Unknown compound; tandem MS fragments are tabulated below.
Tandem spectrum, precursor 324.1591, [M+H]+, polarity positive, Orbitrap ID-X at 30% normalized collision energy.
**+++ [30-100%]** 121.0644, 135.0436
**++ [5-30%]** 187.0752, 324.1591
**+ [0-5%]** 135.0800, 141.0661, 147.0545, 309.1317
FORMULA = C20H21NO3
NAME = N-(4-methoxybenzyl)-3,6,7-trimethyl-1-benzofuran-2-carboxamide
SMILES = COc1ccc(CNC(=O)c2oc3c(C)c(C)ccc3c2C)cc1
